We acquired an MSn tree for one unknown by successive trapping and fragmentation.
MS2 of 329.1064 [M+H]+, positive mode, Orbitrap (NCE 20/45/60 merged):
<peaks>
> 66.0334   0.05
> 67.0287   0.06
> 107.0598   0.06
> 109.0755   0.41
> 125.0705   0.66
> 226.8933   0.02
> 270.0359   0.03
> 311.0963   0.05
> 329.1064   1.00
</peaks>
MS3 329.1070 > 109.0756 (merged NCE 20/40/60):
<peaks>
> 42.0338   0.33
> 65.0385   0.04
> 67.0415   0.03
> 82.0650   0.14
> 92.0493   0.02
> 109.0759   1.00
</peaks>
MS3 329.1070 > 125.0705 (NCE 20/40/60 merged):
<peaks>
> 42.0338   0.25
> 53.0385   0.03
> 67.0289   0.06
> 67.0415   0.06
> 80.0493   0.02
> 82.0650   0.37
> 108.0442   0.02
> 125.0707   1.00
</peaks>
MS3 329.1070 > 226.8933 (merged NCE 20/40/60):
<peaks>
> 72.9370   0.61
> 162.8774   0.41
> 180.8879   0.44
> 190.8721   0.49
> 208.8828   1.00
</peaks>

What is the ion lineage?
C16H17N4O2S+ -(C10H8N2O2S)-> C6H9N2+
FORMULA: C16H16N4O2S
SMILES: CCOc1ccc2nc(NC(=O)c3nc(C)cc(C)n3)sc2c1
